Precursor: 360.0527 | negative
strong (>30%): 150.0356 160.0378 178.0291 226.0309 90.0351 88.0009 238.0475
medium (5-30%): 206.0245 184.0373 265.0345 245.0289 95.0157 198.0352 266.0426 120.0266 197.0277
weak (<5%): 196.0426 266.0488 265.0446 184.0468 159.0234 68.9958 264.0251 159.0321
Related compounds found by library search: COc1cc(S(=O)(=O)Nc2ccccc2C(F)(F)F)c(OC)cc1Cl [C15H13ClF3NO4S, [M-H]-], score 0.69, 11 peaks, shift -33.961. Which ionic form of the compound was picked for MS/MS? [M-H]-. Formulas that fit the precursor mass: C15H14F3NO4S (+1.1 ppm), C16H10F3N5S (-2.6 ppm), C10H15N7O4S2 (-7.5 ppm), C16H13FN3O4P (-7.7 ppm); 120 CHNOPSFCl formulas within 10 ppm. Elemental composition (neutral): C15H14F3NO4S. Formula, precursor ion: C15H13F3NO4S-. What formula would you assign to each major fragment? 160.0378 C7H5F3N-, 90.0351 C6H4N-. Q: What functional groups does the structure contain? methoxy; aniline nitrogen; sulfonamide; benzene ring; trifluoromethyl. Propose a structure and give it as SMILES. COc1ccc(OC)c(S(=O)(=O)Nc2ccccc2C(F)(F)F)c1. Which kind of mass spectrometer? Bruker timsTOF Pro 2. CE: 60 eV. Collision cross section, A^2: 170.8.
